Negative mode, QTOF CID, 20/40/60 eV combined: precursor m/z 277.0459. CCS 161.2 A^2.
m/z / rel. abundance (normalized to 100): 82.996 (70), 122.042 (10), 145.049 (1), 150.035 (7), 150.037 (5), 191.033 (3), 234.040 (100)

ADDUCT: [M-H]-
NEUTRAL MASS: 278.0525
PRECURSOR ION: C13H10FN2O2S-
FRAGMENTS: 234.040 C12H9FNOS-; 122.042 C7H5FN-; 82.996 C4H3S-
NEUTRAL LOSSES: CHNO (isocyanic acid) to 234.040
FORMULA: C13H11FN2O2S
RDBE: 9
GROUPS: amide, benzene ring, thiophene, aryl fluoride
SMILES: O=C(NC(C(N)=O)c1ccc(F)cc1)c1ccsc1
